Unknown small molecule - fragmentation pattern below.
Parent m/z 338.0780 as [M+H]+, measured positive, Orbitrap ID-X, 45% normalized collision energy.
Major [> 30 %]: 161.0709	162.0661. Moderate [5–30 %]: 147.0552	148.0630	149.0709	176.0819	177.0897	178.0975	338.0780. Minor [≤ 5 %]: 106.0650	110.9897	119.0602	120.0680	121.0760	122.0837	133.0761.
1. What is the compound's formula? C12H14F3N3O3S
2. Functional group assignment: sulfonamide, furan, pyrazole, trifluoromethyl
3. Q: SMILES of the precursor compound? Cn1nccc1-c1ccc(CNS(=O)(=O)CCC(F)(F)F)o1
